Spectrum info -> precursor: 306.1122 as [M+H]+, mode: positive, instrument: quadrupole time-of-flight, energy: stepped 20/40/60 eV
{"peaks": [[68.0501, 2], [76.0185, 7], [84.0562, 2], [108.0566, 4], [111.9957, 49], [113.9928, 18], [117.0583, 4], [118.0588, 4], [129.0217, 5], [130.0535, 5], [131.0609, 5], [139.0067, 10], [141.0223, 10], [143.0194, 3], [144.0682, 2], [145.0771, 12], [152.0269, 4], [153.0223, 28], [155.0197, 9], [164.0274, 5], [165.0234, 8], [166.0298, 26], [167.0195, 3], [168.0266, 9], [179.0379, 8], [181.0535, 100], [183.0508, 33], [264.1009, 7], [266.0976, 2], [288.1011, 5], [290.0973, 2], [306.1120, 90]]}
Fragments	181.0535 C9H10ClN2+; 153.0223 C7H6ClN2+; 111.9957 C5H3ClN+
Formula	C14H16ClN5O
Rdbe	9
Smiles	n1cccc(Cl)c1N1CCC(n2ccc(NC(C)=O)n2)C1
